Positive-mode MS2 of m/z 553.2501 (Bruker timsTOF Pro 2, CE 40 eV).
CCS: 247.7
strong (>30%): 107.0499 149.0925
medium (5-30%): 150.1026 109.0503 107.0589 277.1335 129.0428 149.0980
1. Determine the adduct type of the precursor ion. [2M+H]+
2. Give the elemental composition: C13H16N4O3
3. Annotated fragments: 149.0980 C10H13O+, 107.0499 C7H7O+
4. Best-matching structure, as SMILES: CC(C)Oc1ccccc1CNC(=O)c1nc(=O)[nH][nH]1
